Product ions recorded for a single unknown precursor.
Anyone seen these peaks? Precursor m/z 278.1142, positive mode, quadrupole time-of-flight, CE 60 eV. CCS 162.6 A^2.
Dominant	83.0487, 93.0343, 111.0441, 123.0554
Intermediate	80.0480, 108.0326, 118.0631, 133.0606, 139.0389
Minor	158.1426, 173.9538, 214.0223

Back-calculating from [M+H]+, 278.1142 - 1.0073 yields a neutral mass of 277.1069 Da.
Only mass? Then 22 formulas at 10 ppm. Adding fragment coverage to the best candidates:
C10H16FN3O5 -1.7 ppm, 99%
C13H15N3O4 +2.4 ppm, 99%
C10H19N3O4S -9.8 ppm, 99%
Parsimony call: C13H15N3O4 (+2.4 ppm, RDBE 8) beats C10H16FN3O5, which covers the fragments equally but needs more heteroatom kinds.
Peak-by-peak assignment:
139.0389 C7H7O3+, loss of C6H9N3O
123.0554 C6H7N2O+, loss of C7H9NO3
111.0441 C6H7O2+, loss of C7H9N3O2
108.0326 C5H4N2O+, loss of C8H12NO3
93.0343 C6H5O+, loss of C7H11N3O3
83.0487 C5H7O+, loss of C8H9N3O3
80.0480 C5H6N+, loss of C8H10N2O4
Substructure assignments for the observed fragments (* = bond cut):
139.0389 *Cc1cc(C)c(C(=O)O)o1
123.0554 *C(=O)c1cc(CC)[nH]n1
111.0441 *C(=O)c1oc(*)cc1C
108.0326 *Cc1cc(C(*)=O)n[nH]1
The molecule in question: 5-{[(5-ethyl-1H-pyrazol-3-yl)formamido]methyl}-3-methylfuran-2-carboxylic acid (C13H15N3O4), SMILES CCc1cc(C(=O)NCc2cc(C)c(C(=O)O)o2)n[nH]1.
